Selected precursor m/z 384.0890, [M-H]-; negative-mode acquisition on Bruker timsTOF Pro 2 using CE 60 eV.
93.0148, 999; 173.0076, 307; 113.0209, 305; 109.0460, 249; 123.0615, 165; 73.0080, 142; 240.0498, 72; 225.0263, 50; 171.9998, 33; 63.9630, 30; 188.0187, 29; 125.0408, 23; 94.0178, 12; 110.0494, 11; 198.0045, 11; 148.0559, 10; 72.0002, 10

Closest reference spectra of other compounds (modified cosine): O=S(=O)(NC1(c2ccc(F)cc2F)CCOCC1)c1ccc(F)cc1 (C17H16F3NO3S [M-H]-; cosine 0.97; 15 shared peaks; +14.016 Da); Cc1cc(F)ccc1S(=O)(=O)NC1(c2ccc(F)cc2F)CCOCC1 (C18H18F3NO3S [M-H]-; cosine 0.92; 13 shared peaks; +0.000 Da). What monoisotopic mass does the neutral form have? 385.0959. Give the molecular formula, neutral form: C18H18F3NO3S. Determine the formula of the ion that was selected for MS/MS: C18H17F3NO3S-. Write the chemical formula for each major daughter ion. 240.0498 C11H11FNO2S-, 225.0263 C10H8FNO2S-, 173.0076 C7H6FO2S-, 113.0209 C6H3F2-, 109.0460 C7H6F-, 93.0148 C6H2F-, 73.0080 C6H-, 63.9630 O2S-. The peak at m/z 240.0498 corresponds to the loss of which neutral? C7H6F2O. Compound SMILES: Cc1cc(S(=O)(=O)NC2(c3ccc(F)cc3F)CCOCC2)ccc1F.
